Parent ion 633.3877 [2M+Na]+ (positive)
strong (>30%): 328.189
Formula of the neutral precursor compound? C18H27NO3
Precursor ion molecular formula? C36H54N2NaO6+
Instrument: Bruker timsTOF Pro 2
Energy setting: 40 eV
CCS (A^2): 244.7
